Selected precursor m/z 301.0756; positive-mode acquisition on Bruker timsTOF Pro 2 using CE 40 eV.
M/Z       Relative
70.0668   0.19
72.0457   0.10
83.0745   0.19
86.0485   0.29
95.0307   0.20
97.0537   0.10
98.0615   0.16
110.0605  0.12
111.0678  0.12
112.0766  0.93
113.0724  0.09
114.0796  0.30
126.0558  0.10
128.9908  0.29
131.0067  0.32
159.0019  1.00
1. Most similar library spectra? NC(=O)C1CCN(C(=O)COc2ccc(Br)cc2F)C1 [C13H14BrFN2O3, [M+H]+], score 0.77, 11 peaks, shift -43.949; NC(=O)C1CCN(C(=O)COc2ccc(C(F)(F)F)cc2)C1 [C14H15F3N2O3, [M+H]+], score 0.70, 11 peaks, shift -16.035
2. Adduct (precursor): [M+H]+
3. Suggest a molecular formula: C13H14ClFN2O3
4. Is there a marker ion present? 70.0668 = pyrrolinium (proline/pyrrolidine immonium)
5. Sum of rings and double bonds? 7
6. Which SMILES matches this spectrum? NC(=O)C1CCN(C(=O)COc2ccc(F)cc2Cl)C1
